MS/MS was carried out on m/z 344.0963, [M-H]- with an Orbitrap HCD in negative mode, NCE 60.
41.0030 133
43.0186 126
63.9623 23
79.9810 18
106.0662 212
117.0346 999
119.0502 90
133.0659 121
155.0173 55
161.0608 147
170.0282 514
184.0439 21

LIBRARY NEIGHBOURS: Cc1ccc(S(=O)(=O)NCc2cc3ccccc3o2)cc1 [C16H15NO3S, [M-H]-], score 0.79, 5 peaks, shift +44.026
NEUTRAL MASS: 345.1035
CANDIDATE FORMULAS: C9H21FN5O4PS (0.0 ppm), C12H18F3NO7 (+0.1 ppm), C18H19NO4S (+0.3 ppm), C15H17F2NO6 (+3.4 ppm), C13H14F3N5O3 (-3.8 ppm); 38 CHNOPSFCl formulas within 5 ppm
FORMULA: C18H19NO4S
GROUPS: alcohol; sulfonamide; benzene ring; furan
SMILES: Cc1cccc(S(=O)(=O)NCCC(O)c2cc3ccccc3o2)c1
